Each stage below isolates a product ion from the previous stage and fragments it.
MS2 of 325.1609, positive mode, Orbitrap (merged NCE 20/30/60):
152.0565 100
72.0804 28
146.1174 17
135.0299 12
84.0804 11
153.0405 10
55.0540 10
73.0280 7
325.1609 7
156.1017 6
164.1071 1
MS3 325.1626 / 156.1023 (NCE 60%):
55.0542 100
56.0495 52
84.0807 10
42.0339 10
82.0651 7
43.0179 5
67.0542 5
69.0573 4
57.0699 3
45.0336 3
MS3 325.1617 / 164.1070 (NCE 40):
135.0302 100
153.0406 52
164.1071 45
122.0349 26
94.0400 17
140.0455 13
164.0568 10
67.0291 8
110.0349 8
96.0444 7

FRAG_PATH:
C13H21N6O4+, minus C5H7N5O2 gives C8H14NO2+
Precursor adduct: [M+H]+
Candidate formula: C13H20N6O4
Please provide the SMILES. CC(C)C(N)C(=O)OCCOCn1cnc2c(=O)nc(N)[nH]c21
Title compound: Valacyclovir
